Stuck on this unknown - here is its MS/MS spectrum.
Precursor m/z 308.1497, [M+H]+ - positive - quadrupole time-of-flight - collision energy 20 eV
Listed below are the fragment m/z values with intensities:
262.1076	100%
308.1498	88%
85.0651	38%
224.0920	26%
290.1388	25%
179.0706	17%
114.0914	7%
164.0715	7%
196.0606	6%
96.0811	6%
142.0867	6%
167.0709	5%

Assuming [M+H]+, subtracting the adduct gives 308.1497 - 1.0073 = 307.1424 Da for the neutral.
Only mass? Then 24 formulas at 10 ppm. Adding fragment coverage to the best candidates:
C9H21N7O3S -0.8 ppm, 100%
C16H21NO5 +1.5 ppm, 100%
C14H23F2NO2S +2.2 ppm, 97%
C11H22ClN5O3 +4.3 ppm, 88%
C9H18FN7O4 +6.5 ppm, 97%
Result: C16H21NO5 (+1.5 ppm, RDBE 7). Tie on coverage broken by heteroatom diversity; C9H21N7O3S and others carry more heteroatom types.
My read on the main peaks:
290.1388 C16H20NO4+, loss of water (H2O)
262.1076 C14H16NO4+, loss of ethanol (C2H6O)
224.0920 C11H14NO4+, loss of C5H8O
196.0606 C9H10NO4+, loss of C7H12O
179.0706 C10H11O3+, loss of C6H11NO2
164.0715 C9H10NO2+, loss of C7H12O3
114.0914 C6H12NO+, loss of C10H10O4
96.0811 C6H10N+, loss of C10H12O5
85.0651 C5H9O+, loss of C11H13NO4
Substructures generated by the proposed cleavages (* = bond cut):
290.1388 *CCCC(*)CNC(=O)COc1ccc(C(=O)OCC)cc1
262.1076 *C(=O)c1ccc(OCC(=O)NCC2CCCO2)cc1
224.0920 *NC(=O)COc1ccc(C(=O)OCC)cc1
196.0606 *NC(=O)COc1ccc(C(=O)O*)cc1
Structure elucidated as CCOC(=O)c1ccc(OCC(=O)NCC2CCCO2)cc1; its formula is C16H21NO5.
